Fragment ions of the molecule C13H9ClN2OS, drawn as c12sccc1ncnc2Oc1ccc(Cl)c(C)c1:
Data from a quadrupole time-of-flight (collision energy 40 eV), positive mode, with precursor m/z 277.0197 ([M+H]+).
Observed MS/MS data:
70.9952 73
98.0061 291
125.0157 166 C7H6Cl+
126.0015 999
152.0266 104
153.0124 81 C6H5N2OS+
277.0202 58 C13H10ClN2OS+
